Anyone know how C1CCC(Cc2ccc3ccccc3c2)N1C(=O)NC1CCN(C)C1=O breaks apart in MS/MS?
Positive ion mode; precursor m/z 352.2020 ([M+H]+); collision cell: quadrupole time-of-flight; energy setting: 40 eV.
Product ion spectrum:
-----
• 238.1231;100
• 141.0701;46
• 220.1124;16
• 167.0861;12
• 155.0497;10
• 70.0652;8
• 210.1279;6
• 221.1082;5
• 193.1017;5
• 113.0714;5
• 195.1170;4
• 153.0703;4
• 195.0807;3
• 165.0703;2
• 169.0652;2
• 180.0937;2
-----
CCS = 176.2
